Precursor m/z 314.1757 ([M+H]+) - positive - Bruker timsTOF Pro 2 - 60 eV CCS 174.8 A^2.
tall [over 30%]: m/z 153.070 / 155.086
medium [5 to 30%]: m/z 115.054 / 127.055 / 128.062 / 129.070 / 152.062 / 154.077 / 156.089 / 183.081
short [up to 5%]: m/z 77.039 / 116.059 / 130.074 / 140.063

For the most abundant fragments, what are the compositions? 183.081 C13H11O+; 155.086 C12H11+; 153.070 C12H9+; 152.062 C12H8+; 140.063 C11H8+. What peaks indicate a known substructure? 77.039 = phenyl. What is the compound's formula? C19H23NO3. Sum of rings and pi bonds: 9. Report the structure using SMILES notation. Cc1ccc2c(C(=O)N3CCC(O)(CO)CC3)c(C)ccc2c1.
